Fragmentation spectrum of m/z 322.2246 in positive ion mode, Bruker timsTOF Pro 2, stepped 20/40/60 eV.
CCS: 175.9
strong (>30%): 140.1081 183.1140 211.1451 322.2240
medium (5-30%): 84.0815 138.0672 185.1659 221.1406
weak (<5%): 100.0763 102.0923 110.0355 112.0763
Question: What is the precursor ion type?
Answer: [M+H]+
Question: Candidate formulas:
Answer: C13H28FN5O3 (-0.9 ppm), C14H32N3O3P (-2.5 ppm), C16H27N5O2 (+2.6 ppm), C21H27N3 (-9.9 ppm); 10 CHNOPSFCl formulas within 10 ppm
Question: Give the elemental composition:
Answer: C16H27N5O2
Question: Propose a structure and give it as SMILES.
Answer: CCn1cc(NC(=O)N2CCC(N3CCOC(C)C3)CC2)cn1
